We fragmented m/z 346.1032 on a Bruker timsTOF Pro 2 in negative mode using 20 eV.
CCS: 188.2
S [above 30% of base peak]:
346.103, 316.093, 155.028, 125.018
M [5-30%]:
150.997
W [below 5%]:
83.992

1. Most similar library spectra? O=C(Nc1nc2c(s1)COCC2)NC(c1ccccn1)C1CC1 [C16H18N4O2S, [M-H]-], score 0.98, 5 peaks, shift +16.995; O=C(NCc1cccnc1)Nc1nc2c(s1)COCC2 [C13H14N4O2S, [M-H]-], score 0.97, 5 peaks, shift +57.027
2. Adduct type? [M-H]-
3. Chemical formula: C17H18FN3O2S
4. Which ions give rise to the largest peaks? 316.093 C16H15FN3OS-, 155.028 C6H7N2OS-, 125.018 C5H5N2S-
5. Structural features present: urea; benzene ring; thiazole; aryl fluoride
6. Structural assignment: O=C(NCC1(c2cccc(F)c2)CC1)Nc1nc2c(s1)COCC2
